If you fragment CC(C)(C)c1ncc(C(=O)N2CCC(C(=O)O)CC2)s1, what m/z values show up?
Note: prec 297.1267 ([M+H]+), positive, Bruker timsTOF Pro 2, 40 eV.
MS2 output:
strong (>30%): 282.1032 297.1269 241.0644 267.0804 281.0962
medium (5-30%): 128.0712 134.0607 140.0535
